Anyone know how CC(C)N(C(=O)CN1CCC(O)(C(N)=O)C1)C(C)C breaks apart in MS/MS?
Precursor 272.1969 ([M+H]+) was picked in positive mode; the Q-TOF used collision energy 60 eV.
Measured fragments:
mz = [68.0500, 70.0660, 80.0500, 82.0656, 83.0609, 86.0604, 96.0448, 98.0604, 108.0448, 125.0713, 126.0550, 143.0818]
h = [3, 2, 21, 5, 6, 6, 21, 98, 58, 100, 3, 16]
